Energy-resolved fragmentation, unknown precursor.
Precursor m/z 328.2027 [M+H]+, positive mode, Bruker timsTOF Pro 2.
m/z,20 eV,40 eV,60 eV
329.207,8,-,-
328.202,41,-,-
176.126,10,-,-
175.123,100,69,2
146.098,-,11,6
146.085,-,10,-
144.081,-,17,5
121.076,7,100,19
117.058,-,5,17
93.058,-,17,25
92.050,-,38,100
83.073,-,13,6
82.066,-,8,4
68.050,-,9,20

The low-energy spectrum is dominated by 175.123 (C11H15N2+), the high-energy spectrum by 92.050 (C6H6N+).
Major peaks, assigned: 175.123 C11H15N2+; 146.098 C10H12N+; 144.081 C10H10N+; 121.076 C7H9N2+; 117.058 C8H7N+; 93.058 C6H7N+; 92.050 C6H6N+; 83.073 C5H9N+. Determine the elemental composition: C19H25N3O2. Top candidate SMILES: C1CC(Nc2cc(OC)cc(OC)c2)CCN1Cc1ccccn1. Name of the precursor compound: N-(3,5-dimethoxyphenyl)-1-[(pyridin-2-yl)methyl]piperidin-4-amine.
